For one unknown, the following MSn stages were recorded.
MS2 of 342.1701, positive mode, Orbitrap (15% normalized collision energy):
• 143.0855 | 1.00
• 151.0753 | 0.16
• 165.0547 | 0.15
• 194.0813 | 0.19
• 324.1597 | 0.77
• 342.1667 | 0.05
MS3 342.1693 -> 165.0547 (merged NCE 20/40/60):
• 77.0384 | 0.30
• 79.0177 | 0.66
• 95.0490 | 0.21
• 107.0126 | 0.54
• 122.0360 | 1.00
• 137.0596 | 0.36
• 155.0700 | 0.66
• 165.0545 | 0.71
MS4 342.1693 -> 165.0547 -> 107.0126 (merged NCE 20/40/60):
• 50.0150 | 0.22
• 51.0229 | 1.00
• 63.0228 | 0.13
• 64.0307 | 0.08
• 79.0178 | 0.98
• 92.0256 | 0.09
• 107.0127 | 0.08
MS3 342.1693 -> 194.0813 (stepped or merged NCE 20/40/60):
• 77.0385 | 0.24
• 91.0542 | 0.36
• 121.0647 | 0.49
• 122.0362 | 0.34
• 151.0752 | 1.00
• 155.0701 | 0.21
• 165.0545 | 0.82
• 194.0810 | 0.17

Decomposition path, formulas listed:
C20H24NO4+ -(C11H15NO)-> C9H9O3+ -(C3H6O)-> C6H3O2+
C20H24NO4+ -(C10H12O)-> C10H12NO3+
1. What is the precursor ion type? [M+H]+
2. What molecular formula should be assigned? C20H23NO4
3. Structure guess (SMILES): COc1cc(OC)cc(C(=O)NCC2(O)CCc3ccccc3C2)c1
